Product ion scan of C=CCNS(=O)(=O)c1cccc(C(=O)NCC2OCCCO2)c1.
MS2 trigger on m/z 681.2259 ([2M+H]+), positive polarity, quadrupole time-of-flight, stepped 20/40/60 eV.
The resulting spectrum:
100.076=5 [C5H10NO+]  227.037=3  241.064=3 [C10H13N2O3S+]  341.116=100 [C15H21N2O5S+]
